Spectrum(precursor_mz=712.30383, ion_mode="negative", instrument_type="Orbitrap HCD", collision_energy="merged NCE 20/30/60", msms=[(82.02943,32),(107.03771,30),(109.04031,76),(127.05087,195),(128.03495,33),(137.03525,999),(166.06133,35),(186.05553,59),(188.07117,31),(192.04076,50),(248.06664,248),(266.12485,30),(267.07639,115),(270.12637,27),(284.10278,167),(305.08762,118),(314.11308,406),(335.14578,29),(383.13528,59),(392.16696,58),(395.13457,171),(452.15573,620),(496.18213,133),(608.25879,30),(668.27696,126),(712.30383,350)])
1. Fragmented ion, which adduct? [M-H]-
2. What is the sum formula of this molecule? C32H43N9O10
3. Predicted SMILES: CC(=O)NC(CCCN=C(N)N)C(=O)NC(CCC(=O)O)C(=O)NC(C(=O)NC(Cc1ccccc1)C(=O)Nc1ccc([N+](=O)[O-])cc1)C(C)O
4. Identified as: RETF
